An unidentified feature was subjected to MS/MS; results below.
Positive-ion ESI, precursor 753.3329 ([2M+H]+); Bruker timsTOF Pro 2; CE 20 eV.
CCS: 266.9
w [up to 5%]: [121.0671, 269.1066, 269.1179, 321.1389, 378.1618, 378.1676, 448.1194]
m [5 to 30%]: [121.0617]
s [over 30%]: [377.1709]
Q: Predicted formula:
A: C19H24N2O6
Q: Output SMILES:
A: COc1ccc(CN2CC(C(=O)N3CCOC(CC(=O)O)C3)CC2=O)cc1
Q: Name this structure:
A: 2-(4-{1-[(4-methoxyphenyl)methyl]-5-oxopyrrolidine-3-carbonyl}morpholin-2-yl)acetic acid
